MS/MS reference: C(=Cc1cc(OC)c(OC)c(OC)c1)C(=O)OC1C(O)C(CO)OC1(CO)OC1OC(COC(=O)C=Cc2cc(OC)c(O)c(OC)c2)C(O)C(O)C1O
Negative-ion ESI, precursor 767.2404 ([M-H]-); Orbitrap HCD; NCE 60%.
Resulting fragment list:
190.0262 100 "C10H6O4-" | 205.0498 44 "C11H9O4-" | 149.0236 41 "C8H5O3-" | 164.0472 35 "C9H8O3-" | 175.0031 21
